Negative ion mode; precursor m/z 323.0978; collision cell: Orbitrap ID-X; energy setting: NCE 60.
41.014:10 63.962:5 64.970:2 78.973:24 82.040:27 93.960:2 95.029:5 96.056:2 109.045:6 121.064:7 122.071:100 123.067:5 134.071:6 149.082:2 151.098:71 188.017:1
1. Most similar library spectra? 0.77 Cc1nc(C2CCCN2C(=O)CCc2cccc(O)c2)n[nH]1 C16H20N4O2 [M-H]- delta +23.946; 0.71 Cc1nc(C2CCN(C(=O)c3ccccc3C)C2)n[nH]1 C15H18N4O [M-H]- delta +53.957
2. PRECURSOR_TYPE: [M-H]-
3. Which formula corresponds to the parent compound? C14H17FN4O2S
4. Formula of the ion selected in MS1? C14H16FN4O2S-
5. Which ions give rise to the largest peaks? 151.098 C7H11N4-; 122.071 C6H8N3-; 121.064 C6H7N3-; 82.040 C3H4N3-; 78.973 HNO2S-
6. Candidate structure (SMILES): c1cc(F)cc(CS(=O)(=O)N2CCCC2c2n[nH]c(C)n2)c1
7. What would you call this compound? 3-{1-[(3-FLUOROPHENYL)METHANESULFONYL]PYRROLIDIN-2-YL}-5-METHYL-4H-1,2,4-TRIAZOLE
